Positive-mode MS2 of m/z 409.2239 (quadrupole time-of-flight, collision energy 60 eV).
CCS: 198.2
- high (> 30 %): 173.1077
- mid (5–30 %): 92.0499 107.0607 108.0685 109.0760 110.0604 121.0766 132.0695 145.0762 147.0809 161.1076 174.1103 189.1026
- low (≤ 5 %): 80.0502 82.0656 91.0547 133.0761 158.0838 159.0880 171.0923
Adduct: [M+H]+
Candidate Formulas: C16H34ClN6O2P (-0.8 ppm), C23H28N4O3 (+1.2 ppm), C15H29FN6O6 (+8.2 ppm); 77 CHNOPSFCl formulas within 10 ppm
Formula: C23H28N4O3
Precursor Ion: C23H29N4O3+
Fragments: 173.1077 C11H13N2+; 147.0809 C10H11O+; 107.0607 C6H7N2+
Smiles: COc1ccc2c(c1)C(C(=O)NCc1cccnc1N1CCC(C(N)=O)CC1)CC2
